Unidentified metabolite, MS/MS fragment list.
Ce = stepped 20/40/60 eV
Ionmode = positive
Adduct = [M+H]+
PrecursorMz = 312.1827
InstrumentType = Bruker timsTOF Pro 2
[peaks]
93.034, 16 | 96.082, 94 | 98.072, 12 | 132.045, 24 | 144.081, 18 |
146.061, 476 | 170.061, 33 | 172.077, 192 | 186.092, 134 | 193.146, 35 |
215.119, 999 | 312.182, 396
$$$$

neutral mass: 311.1746
formula: C17H21N5O
groups: tertiary amine, benzene ring, piperidine
smiles: C1C(c2nc3ccccc3o2)CCCN1Cc1ncnn1CC
name: 2-{1-[(1-ethyl-1H-1,2,4-triazol-5-yl)methyl]piperidin-3-yl}-1,3-benzoxazole
